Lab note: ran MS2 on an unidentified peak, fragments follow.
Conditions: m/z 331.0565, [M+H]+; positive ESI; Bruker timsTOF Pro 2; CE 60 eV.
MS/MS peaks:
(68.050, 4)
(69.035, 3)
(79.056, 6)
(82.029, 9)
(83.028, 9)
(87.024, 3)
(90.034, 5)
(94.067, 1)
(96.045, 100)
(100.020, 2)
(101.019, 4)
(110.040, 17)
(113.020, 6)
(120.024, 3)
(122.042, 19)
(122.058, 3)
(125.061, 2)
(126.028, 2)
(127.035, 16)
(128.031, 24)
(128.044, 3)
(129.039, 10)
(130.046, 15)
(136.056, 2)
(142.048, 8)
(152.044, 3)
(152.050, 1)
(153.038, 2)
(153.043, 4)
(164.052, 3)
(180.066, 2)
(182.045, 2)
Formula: C13H12F2N2O4S
Smiles: c1cc(F)cc(F)c1NC(=O)CS(=O)(=O)Cc1cc(C)no1
